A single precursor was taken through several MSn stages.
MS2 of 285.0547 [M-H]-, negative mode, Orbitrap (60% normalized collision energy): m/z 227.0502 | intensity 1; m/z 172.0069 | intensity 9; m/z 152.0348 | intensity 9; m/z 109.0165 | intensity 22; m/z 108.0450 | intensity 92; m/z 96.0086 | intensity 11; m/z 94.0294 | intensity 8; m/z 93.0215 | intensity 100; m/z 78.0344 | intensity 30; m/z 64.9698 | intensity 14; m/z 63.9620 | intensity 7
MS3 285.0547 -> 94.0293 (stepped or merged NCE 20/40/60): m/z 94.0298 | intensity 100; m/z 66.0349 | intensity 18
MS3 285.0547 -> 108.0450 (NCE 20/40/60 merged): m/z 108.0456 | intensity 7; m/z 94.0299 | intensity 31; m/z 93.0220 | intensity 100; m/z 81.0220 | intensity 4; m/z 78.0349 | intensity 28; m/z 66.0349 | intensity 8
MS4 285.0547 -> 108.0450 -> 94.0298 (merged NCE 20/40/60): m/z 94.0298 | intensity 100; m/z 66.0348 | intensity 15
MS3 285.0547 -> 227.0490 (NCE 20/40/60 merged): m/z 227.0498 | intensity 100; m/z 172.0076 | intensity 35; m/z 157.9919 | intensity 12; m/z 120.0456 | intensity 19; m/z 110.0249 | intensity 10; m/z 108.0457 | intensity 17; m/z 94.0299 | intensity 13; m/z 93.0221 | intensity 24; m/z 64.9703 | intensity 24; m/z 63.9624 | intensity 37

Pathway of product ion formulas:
C11H13N2O5S- -(C6H9NO4S)-> C5H4NO-
C11H13N2O5S- -(C5H7NO4S)-> C6H6NO- -(CH2)-> C5H4NO-
C11H13N2O5S- -(C2H2O2)-> C9H11N2O3S-
{"formula": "C11H14N2O5S", "smiles": "S(=O)(=O)(c1cncc(OC)c1)N(CC=C)CC(=O)O"}
